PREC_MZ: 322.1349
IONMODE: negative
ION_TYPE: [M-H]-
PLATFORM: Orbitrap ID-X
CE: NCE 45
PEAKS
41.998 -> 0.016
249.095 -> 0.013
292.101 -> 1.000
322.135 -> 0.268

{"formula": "C19H18FN3O", "fragments": "292.101 C18H13FN2O-", "smiles": "c1cc(CNC)ccc1-c1[nH]c2cc(F)cc3c2c1CCNC3=O", "name": "Rucaparib"}
